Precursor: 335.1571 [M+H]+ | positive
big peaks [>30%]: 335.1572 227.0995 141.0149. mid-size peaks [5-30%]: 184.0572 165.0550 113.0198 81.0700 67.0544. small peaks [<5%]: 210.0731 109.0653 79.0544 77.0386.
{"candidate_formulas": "C11H20F2N8S (-0.4 ppm), C18H20F2N2O2 (+1.6 ppm), C17H22N2O5 (-9.1 ppm); 50 CHNOPSFCl formulas within 10 ppm", "formula": "C18H20F2N2O2", "precursor_ion": "C18H21F2N2O2+", "groups": "amide; benzene ring; piperazine; aryl fluoride", "smiles": "C1C=CC(CC(=O)N2CCN(C(=O)c3ccc(F)cc3F)CC2)C1", "name": "2-(cyclopent-2-en-1-yl)-1-[4-(2,4-difluorobenzoyl)piperazin-1-yl]ethan-1-one", "instrument": "Bruker timsTOF Pro 2", "collision_energy": "20/40/60 eV combined", "ccs": "179.7"}
